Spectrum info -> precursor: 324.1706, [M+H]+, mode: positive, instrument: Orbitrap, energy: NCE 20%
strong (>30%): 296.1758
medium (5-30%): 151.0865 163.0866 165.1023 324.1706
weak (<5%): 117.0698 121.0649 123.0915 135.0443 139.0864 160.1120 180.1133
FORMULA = C19H21N3O2
SMILES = COc1cc(N2CCN(C3Cc4ccccc4C3)CC2=O)ccn1
